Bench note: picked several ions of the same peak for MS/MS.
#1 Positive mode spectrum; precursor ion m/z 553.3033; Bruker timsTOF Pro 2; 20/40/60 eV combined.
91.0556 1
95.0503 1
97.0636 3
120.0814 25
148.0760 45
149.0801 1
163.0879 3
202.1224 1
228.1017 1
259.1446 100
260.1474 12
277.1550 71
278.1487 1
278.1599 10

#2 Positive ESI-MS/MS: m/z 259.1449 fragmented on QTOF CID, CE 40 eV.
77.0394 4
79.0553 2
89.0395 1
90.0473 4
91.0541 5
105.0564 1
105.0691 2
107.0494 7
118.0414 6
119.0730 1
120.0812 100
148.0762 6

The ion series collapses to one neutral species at 276.1480 from 553.3033 as [2M+H]+, 276.1482 from 259.1449 as [M+H-H2O]+.
{"formula": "C15H20N2O3", "fragments": "from the [M+H-H2O]+ precursor, 148.0762 C9H10NO+, 120.0812 C8H10N+, 118.0414 C8H6O+, 107.0494 C7H7O+, 91.0541 C7H7+", "smiles": "N(Cc1ccc(C(=O)NC)cc1)C(=O)C1CC(C)(O)C1"}
